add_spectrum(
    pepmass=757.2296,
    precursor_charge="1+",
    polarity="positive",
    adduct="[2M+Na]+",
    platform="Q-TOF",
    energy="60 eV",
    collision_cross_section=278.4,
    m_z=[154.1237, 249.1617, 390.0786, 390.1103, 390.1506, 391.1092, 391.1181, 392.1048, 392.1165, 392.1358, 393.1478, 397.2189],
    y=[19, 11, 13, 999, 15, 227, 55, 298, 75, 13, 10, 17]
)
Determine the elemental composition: C19H18ClN5O. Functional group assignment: amide; benzene ring; pyridine; aryl chloride. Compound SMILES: CCCc1nc(C(=O)N2CCc3cnccc32)nn1-c1ccccc1Cl.
